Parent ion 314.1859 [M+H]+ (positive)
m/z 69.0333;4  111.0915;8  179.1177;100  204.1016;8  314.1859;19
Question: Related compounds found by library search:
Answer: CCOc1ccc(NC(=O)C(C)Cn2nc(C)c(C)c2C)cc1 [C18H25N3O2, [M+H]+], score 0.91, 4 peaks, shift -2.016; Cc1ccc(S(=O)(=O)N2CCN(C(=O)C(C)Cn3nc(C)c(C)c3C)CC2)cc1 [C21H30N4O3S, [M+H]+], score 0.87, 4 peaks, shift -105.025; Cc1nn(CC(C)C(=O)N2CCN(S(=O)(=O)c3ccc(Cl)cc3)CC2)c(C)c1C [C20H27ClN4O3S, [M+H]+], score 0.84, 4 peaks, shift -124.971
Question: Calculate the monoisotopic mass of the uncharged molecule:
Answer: 313.1790
Question: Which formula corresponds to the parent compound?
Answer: C18H23N3O2
Question: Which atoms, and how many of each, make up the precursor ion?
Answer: C18H24N3O2+
Question: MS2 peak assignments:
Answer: 204.1016 C12H14NO2+; 179.1177 C10H15N2O+; 111.0915 C6H11N2+
Question: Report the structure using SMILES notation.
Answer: CC(=O)c1ccc(NC(=O)C(C)Cn2nc(C)c(C)c2C)cc1
Question: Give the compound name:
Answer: N-(4-acetylphenyl)-2-methyl-3-(3,4,5-trimethyl-1H-pyrazol-1-yl)propanamide
Question: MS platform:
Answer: Orbitrap ID-X
Question: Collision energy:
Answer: NCE 20
